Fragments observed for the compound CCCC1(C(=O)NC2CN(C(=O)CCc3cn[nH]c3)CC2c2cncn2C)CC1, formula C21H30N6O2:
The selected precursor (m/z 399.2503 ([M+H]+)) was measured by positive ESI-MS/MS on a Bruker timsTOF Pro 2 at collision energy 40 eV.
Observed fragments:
83.0857=0.181
109.0763=0.229
111.0808=1.000
150.1028=0.738
248.1760=0.178
272.1509=0.534
277.2026=0.956
399.2503=0.675
CCS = 200.1
